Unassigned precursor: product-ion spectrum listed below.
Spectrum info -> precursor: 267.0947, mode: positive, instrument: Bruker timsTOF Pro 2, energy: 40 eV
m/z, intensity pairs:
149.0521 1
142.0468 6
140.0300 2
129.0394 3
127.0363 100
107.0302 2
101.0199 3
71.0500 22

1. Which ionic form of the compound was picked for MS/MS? [M+H]+
2. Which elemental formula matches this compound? C13H12F2N2O2
3. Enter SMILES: Fc1cccc(F)c1Cc1noc(C2CCCO2)n1
4. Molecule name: 3-[(2,6-difluorophenyl)methyl]-5-(oxolan-2-yl)-1,2,4-oxadiazole
